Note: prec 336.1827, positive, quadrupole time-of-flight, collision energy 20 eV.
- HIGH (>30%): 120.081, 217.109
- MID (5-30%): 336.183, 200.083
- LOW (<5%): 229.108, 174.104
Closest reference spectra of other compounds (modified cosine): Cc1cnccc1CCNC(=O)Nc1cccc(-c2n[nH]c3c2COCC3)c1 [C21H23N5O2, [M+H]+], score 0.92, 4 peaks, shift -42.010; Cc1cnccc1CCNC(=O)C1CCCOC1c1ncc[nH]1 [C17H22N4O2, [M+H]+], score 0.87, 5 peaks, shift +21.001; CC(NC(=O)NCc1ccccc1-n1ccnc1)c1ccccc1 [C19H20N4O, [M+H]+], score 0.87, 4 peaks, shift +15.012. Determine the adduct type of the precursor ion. [M+H]+. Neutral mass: 335.1746. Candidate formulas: C19H21N5O (+2.4 ppm), C18H25NO5 (+6.4 ppm), C16H27F2NO2S (+7.1 ppm), C16H25N5OS (-7.6 ppm), C10H24F3N5O4 (-7.8 ppm); 26 CHNOPSFCl formulas within 10 ppm. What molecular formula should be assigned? C19H21N5O. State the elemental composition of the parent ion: C19H22N5O+. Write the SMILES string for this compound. Cc1cnccc1CCNC(=O)Nc1nn(C)cc1-c1ccccc1.
